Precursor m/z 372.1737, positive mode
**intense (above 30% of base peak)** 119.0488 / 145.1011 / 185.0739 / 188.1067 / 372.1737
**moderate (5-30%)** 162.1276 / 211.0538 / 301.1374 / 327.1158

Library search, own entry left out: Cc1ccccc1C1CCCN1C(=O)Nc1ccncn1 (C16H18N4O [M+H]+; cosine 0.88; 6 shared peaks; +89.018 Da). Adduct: [M+H]+. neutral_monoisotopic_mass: 371.1667. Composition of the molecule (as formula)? C20H25N3O2S. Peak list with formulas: 327.1158 C18H19N2O2S+, 301.1374 C17H21N2OS+, 211.0538 C9H11N2O2S+, 188.1067 C12H14NO+, 185.0739 C8H13N2OS+, 162.1276 C11H16N+, 145.1011 C11H13+. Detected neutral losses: C2H7N (dimethylamine or ethylamine) to 327.1158. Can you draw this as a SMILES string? CCNC(=O)c1cc(NC(=O)N2CCCC2c2cccc(C)c2)c(C)s1. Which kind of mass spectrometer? Orbitrap ID-X. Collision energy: 20% (normalized).
